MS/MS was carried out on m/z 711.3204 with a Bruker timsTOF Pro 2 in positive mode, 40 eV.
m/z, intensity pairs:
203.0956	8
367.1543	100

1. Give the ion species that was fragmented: [2M+Na]+
2. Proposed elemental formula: C18H21FN4O2
3. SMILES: c1ccc(F)c(N2CCN(C(=O)Nc3cc(C)cnc3OC)CC2)c1
4. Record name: 4-(2-fluorophenyl)-N-(2-methoxy-5-methylpyridin-3-yl)piperazine-1-carboxamide
